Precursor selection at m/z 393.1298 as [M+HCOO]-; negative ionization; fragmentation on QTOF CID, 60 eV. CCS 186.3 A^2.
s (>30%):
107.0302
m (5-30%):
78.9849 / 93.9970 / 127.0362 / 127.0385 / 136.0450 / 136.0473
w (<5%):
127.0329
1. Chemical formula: C15H22F2N2O3S
2. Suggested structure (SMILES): Cc1cc(C(=O)NCCCN(C(C)C)S(C)(=O)=O)c(F)cc1F
3. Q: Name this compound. 2,4-difluoro-5-methyl-N-{3-[N-(propan-2-yl)methanesulfonamido]propyl}benzamide
